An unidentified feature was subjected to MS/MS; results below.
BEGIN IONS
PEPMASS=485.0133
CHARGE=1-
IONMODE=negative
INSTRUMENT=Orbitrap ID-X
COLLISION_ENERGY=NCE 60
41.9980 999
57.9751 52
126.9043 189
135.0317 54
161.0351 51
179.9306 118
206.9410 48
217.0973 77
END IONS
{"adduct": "[M-H]-", "neutral_mass": "486.0223", "precursor_ion": "C17H18IN4O3S-", "fragments": "206.9410 C4H4IN2-; 126.9043 I-; 57.9751 CNS-; 41.9980 CNO-", "diagnostic_ions": "126.9043 = iodide, 41.9980 = cyanate", "formula": "C17H19IN4O3S", "rdbe": "10", "groups": "ester, amide, aniline nitrogen, benzene ring, pyrazole", "smiles": "CCCCOC(=O)c1ccc(NC(=S)NC(=O)c2c(I)cnn2C)cc1"}
